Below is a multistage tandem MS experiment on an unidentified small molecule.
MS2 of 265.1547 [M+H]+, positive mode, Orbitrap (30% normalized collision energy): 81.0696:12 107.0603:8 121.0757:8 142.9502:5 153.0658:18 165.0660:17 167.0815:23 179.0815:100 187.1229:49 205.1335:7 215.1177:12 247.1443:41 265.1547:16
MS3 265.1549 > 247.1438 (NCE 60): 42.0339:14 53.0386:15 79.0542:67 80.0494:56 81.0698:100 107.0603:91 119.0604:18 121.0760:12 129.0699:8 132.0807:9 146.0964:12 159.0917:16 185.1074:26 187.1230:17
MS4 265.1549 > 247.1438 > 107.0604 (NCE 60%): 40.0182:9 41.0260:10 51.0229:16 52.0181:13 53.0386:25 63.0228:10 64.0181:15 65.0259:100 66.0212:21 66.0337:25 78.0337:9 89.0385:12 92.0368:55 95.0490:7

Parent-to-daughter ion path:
C14H21N2O3+ -(H2O)-> C14H19N2O2+ -(C8H12O2)-> C6H7N2+
Suggest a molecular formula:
C14H20N2O3
What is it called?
methyl 6-{[(2-hydroxycyclopentyl)methyl](methyl)amino}pyridine-2-carboxylate
Resolved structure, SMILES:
COC(=O)c1cccc(N(C)CC2CCCC2O)n1
